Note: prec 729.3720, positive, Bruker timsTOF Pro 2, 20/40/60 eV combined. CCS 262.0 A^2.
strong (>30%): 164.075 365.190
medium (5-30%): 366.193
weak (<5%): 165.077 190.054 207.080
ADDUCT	[2M+H]+
FORMULA	C19H28N2O3S
SMILES	CS(=O)(=O)CC1CCN(C(=O)NC2CCC(Cc3ccccc3)C2)C1
NAME	N-(3-benzylcyclopentyl)-3-(methanesulfonylmethyl)pyrrolidine-1-carboxamide
